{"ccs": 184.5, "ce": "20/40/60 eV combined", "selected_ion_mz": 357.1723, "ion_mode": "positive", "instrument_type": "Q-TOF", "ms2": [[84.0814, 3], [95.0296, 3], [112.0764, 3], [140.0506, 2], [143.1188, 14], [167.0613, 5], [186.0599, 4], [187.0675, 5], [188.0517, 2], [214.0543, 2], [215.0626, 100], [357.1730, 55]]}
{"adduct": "[M+H]+", "formula": "C19H21FN4O2", "name": "1-{2-[(3-fluorophenyl)amino]pyridine-3-carbonyl}-N,3-dimethylpyrrolidine-3-carboxamide", "smiles": "CNC(=O)C1(C)CCN(C(=O)c2cccnc2Nc2cccc(F)c2)C1"}
